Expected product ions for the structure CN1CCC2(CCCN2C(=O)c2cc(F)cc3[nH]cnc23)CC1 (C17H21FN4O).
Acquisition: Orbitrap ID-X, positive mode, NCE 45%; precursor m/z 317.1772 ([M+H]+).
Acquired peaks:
(181.0409,100) [C11H5N2O+] (95.0851,50) (44.0492,26) [C2H6N+] (192.0569,20) (180.0569,20) (163.0302,13)
(67.0538,11) (138.1275,6) (96.0804,5) (70.0647,4) (274.1364,3) [C15H17FN3O+] (93.0694,3)
(256.1253,3) [C15H15FN3+] (58.0647,3) (317.1792,3) [C17H22FN4O+]
